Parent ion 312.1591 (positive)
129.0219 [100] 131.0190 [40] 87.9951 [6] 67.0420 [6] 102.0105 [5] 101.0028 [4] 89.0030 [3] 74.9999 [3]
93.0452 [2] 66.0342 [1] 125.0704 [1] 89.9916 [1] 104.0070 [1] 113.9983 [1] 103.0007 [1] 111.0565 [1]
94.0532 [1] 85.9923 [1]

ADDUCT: [M+H]+
FORMULA: C14H22ClN5O
FRAGMENTS: 129.0219 C5H6ClN2+; 67.0420 C4H5N+
SMILES: CC(C)N1C(=O)NC2CN(Cc3c(Cl)cnn3C)CCC21
INSTRUMENT: Bruker timsTOF Pro 2
COLLISION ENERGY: 60 eV
CCS: 169.9
